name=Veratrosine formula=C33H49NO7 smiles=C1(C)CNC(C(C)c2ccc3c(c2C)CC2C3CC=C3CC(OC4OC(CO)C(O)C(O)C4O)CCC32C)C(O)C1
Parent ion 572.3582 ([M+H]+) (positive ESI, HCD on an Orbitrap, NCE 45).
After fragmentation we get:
strong (>30%): 84.0804 114.0910 457.2583
medium (5-30%): 85.0644 124.1117 131.0852 133.1009 142.1223 159.1166 277.1952 554.3467 572.3579
weak (<5%): 85.0280 145.1006 157.1008 171.1167
